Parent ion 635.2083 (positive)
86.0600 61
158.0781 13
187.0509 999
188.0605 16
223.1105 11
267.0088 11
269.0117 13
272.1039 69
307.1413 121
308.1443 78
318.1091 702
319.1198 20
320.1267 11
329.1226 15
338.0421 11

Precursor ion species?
[2M+H]+
Formula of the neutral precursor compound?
C15H15N3O5
Major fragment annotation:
318.1091 C15H16N3O5+, 272.1039 C14H14N3O3+, 187.0509 C10H7N2O2+, 86.0600 C4H8NO+
What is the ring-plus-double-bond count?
10
Elucidated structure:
Cc1nc(-c2cccc(C(=O)N3CCOCC3C(=O)O)c2)no1
Instrument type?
Bruker timsTOF Pro 2
Which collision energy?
stepped 20/40/60 eV
CCS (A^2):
235.5
